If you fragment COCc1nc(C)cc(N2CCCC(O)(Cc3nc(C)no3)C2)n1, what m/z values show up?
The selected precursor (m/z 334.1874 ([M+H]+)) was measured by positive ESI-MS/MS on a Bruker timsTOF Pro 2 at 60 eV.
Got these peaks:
107.060|100
98.060|67
148.088|30
236.140|29
70.065|27
94.065|27
135.092|27
66.034|21
